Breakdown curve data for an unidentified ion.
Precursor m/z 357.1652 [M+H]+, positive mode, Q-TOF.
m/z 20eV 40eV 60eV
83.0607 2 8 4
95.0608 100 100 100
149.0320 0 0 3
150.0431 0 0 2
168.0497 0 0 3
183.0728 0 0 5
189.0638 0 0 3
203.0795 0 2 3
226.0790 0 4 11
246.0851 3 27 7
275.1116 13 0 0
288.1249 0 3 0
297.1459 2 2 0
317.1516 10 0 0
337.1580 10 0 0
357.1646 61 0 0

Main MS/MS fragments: 337.1580 C15H19F2N6O+, 275.1116 C11H14F3N4O+, 246.0851 C10H11F3N3O+, 226.0790 C10H10F2N3O+, 95.0608 C5H7N2+. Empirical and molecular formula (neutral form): C15H19F3N6O. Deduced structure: Cn1cc(CNC(=O)NCC2CCc3nc(C(F)(F)F)cn3C2)cn1.
